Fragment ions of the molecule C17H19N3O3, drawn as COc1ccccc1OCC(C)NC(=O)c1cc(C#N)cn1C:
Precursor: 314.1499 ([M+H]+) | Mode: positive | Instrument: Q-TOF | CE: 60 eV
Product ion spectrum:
<mz>78.034 103.030 105.045 107.061 133.041</mz>
<height>0.63 0.04 0.66 0.02 1.00</height>
Ion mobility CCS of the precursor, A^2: 178.2
